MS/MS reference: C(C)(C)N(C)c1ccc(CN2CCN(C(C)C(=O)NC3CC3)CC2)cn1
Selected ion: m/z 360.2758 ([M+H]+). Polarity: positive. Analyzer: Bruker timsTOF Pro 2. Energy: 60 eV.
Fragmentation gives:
Big peaks (above 30% of base peak) at m/z 121.077.
Mid-size peaks (5-30%) at m/z 80.050; 94.066; 104.052; 119.060.
Ion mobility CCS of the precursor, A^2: 254.1
